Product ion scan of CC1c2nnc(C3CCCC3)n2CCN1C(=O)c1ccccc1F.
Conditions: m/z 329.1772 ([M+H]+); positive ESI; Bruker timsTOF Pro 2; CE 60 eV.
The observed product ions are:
Mass	Relative intensity	label
123.0248	100	C7H4FO+
164.1192	79
95.0299	42	C6H4F+
191.1301	39
96.0564	18
122.0720	14
135.0800	8
109.0643	7
75.0234	6	C6H3+
136.0877	4
108.0566	4
74.0155	3
96.0811	3
Collision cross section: 179.2
